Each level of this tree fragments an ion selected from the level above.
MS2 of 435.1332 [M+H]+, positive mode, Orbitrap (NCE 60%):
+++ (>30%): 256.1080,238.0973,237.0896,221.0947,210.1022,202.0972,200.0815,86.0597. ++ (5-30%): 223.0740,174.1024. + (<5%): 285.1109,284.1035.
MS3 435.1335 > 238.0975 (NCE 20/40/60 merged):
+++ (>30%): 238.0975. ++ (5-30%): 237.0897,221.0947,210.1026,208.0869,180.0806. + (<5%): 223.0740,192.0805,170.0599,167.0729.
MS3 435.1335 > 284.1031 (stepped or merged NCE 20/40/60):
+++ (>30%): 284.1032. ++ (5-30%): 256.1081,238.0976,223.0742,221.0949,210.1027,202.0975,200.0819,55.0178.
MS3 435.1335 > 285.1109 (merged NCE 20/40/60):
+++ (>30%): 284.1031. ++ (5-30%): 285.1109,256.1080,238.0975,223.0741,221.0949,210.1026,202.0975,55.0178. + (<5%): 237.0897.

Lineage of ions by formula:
C19H23N4O6S+ -(C5H11NO5S)-> C14H12N3O+
C19H23N4O6S+ -(C4H9NO3S)-> C15H14N3O3+
Formula	C19H22N4O6S
Smiles	Cc1nn2c(c1-c1ccc(OC)c(S(=O)(=O)N3CCOCC3)c1)NC(=O)CCC2=O
Name	3-[4-METHOXY-3-(MORPHOLINE-4-SULFONYL)PHENYL]-2-METHYL-4H,5H,6H,7H,8H-PYRAZOLO[1,5-A][1,3]DIAZEPINE-5,8-DIONE
